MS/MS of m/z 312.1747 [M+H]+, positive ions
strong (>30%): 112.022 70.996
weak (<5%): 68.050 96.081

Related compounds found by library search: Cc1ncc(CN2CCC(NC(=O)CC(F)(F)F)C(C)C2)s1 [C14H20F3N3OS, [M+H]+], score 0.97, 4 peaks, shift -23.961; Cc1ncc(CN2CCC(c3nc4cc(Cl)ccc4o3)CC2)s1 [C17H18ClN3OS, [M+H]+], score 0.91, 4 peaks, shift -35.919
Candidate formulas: C15H25N3O2S (+2.2 ppm), C10H20F3N7O (-2.3 ppm), C10H26ClN7S (+4.9 ppm), C16H26NO3P (+7.7 ppm), C10H23F2N7S (-9.5 ppm); 24 CHNOPSFCl formulas within 10 ppm
Provide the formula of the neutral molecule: C15H25N3O2S
Fragment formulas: 112.022 C5H6NS+; 68.050 C4H6N+
Write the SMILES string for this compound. s1c(CN2CCC(NC(=O)COCC)C(C)C2)cnc1C
Which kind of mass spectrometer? Bruker timsTOF Pro 2
Which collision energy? 60 eV
CCS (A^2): 180.0
